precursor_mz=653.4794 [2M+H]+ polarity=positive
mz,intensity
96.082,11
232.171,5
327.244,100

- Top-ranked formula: C21H30N2O
- Substructures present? amide, secondary amine, benzene ring, piperidine
- Assigned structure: Cc1cccc(C2(CNC(=O)C3CC34CCCNC4)CCCC2)c1
- Instrument: Bruker timsTOF Pro 2
- CE: 40 eV
- CCS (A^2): 272.7
